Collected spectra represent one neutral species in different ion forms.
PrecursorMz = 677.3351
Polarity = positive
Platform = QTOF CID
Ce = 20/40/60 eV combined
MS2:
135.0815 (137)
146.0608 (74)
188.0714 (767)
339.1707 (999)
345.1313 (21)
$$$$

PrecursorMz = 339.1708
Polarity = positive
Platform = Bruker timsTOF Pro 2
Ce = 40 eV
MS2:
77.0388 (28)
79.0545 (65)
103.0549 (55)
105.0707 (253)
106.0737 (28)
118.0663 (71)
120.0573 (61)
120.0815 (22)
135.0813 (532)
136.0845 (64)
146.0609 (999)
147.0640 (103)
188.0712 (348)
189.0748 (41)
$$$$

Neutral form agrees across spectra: 338.1639 from 677.3351 as [2M+H]+, 338.1635 from 339.1708 as [M+H]+.
MolecularFormula: C20H22N2O3. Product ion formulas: from the [2M+H]+ precursor, 339.1707 C20H23N2O3+, 188.0714 C11H10NO2+, 146.0608 C9H8NO+, 135.0815 C9H11O+. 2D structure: COc1ccc(CCNC(=O)c2ccc3c(c2)CCN3C(C)=O)cc1. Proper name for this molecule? 1-acetyl-N-[2-(4-methoxyphenyl)ethyl]-2,3-dihydro-1H-indole-5-carboxamide.
